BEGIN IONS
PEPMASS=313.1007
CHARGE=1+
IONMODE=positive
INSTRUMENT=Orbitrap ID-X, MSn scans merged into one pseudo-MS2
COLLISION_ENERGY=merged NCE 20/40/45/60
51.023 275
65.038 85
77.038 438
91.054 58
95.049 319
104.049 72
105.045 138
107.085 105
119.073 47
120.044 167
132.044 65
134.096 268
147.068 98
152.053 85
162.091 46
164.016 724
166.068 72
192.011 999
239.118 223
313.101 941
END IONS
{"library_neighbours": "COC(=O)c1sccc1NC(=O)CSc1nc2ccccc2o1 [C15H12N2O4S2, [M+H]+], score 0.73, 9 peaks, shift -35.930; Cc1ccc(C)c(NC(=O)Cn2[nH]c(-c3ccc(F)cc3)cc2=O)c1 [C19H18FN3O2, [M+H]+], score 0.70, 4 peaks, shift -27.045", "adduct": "[M+H]+", "formula": "C17H16N2O2S", "groups": "amide; thioether; benzene ring", "smiles": "Cc1cc(C)cc(NC(=O)CSc2nc3ccccc3o2)c1"}
